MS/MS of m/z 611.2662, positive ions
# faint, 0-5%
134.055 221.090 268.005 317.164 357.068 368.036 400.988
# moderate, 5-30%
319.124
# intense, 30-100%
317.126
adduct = [2M+Na]+
formula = C15H19FN2O3
smiles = CC1(C(=O)NCc2ccc(CO)c(F)c2)CCC(=O)NC1
instrument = Bruker timsTOF Pro 2
collision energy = 40 eV
ccs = 224.0
